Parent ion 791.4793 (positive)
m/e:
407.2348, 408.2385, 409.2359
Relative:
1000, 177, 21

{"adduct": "[2M+Na]+", "formula": "C20H36N2O3S", "instrument": "Bruker timsTOF Pro 2", "collision_energy": "60 eV", "ccs": "285.1"}
